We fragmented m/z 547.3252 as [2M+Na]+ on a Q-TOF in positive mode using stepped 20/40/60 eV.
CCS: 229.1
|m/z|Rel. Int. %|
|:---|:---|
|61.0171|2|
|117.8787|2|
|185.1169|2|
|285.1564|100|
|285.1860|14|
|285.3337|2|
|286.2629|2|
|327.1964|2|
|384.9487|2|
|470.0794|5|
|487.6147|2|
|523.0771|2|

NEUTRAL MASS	262.1681
FORMULA	C15H22N2O2
GROUPS	amide, primary amine, benzene ring, pyrrolidine
SMILES	Cc1cccc(OCCC(=O)N2CCC(N)C2)c1C
